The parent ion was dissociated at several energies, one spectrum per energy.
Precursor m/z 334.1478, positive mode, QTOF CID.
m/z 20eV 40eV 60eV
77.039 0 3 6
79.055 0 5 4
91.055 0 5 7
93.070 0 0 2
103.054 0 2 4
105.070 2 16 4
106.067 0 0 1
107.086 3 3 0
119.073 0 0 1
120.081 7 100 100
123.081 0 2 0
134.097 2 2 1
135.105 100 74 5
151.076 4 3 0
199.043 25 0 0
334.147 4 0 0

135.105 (C9H13N+) rules the low-energy spectrum, and 120.081 (C8H10N+) rules the high-energy one.
ADDUCT: [M+H]+
FRAGMENTS: 199.043 C9H11O3S+; 135.105 C9H13N+; 120.081 C8H10N+; 105.070 C8H9+
FORMULA: C18H23NO3S
SMILES: c1(C)cc(S(=O)(=O)Nc2c(C)cccc2CC)c(OC)cc1C
